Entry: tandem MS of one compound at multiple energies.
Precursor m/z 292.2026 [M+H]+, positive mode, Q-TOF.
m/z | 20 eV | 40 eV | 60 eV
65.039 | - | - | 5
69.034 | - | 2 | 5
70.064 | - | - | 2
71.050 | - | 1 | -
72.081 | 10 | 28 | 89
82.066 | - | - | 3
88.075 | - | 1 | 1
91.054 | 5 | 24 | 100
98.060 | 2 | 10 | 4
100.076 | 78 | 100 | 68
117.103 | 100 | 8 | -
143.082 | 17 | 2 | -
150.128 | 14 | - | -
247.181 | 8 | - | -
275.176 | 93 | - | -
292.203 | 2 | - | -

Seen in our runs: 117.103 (C5H13N2O+) tops the low-energy scan, 91.054 (C7H7+) tops the high-energy scan.
Main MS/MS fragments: 275.176 C16H23N2O2+, 150.128 C10H16N+, 143.082 C6H11N2O2+, 117.103 C5H13N2O+, 100.076 C5H10NO+, 91.054 C7H7+, 72.081 C4H10N+. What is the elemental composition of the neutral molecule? C16H25N3O2. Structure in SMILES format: CC(CCc1ccccc1)NC(=O)NCC(C)(C)C(N)=O. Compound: 2,2-dimethyl-3-{[(4-phenylbutan-2-yl)carbamoyl]amino}propanamide.
